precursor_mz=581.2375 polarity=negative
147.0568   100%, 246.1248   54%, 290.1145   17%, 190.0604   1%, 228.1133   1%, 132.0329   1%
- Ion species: [2M-H]-
- Neutral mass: 291.1219
- Anyone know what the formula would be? C14H17N3O4
- State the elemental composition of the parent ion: C28H33N6O8-
- Peak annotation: 290.1145 C14H16N3O4-; 246.1248 C13H16N3O2-; 147.0568 C8H7N2O-
- List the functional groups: carboxylic acid; amide; benzene ring; imidazole
- Connectivity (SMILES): CC(C)C(NC(=O)c1ccc2[nH]c(=O)n(C)c2c1)C(=O)O
- Which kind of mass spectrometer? Bruker timsTOF Pro 2
- Collision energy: 60 eV
- Collision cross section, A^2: 243.1
